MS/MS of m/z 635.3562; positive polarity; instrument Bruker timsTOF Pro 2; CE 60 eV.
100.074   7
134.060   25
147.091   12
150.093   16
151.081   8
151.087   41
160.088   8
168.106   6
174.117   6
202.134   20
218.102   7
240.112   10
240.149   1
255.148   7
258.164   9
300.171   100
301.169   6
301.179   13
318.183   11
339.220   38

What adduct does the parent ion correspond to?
[2M+H]+
Monoisotopic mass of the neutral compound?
317.1739
Suggest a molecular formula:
C17H23N3O3
Annotate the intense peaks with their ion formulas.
318.183 C17H24N3O3+, 300.171 C17H22N3O2+, 240.112 C14H14N3O+, 202.134 C12H16N3+, 151.087 C8H11N2O+, 150.093 C9H12NO+, 147.091 C9H11N2+, 134.060 C8H8NO+
Elucidated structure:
CCc1cccc(C(=O)NC2CCC(=O)NC2C2CCCO2)n1
Proper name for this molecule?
6-ethyl-N-[6-oxo-2-(oxolan-2-yl)piperidin-3-yl]pyridine-2-carboxamide
